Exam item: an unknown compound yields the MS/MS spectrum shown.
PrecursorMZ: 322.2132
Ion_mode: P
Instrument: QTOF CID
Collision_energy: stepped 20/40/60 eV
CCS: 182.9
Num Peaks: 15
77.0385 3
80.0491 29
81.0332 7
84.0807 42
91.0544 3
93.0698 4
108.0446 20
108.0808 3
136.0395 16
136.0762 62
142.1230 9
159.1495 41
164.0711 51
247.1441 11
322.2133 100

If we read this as [M+H]+, the neutral should be 322.2132 - 1.0073 = 321.2059 Da.
The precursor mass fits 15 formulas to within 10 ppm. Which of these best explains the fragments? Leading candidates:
C17H27N3O3 +2.1 ppm, 88%
C12H28ClN7O +4.8 ppm, 51%
C10H24FN9O2 +6.9 ppm, 48%
C12H25F2N7O -9.2 ppm, 45%
The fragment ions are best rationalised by C17H27N3O3 (delta +2.1 ppm, RDBE 6).
Top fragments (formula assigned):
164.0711 C9H10NO2+, loss of C8H18N2O
159.1495 C8H19N2O+, loss of C9H9NO2
136.0762 C8H10NO+, loss of C9H18N2O2
84.0807 C5H10N+, loss of C12H18N2O3
80.0491 C5H6N+, loss of C12H22N2O3
Substructures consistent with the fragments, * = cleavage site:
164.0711 *C(=O)Cc1cccc(OCC)n1
159.1495 *N1CCC(N(C)CCO)C1C
136.0762 *Cc1cccc(OCC)n1
84.0807 *C1CCN(*)C1C
The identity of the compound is CCOc1cccc(CC(=O)N2CCC(N(C)CCO)C2C)n1, formula C17H27N3O3.
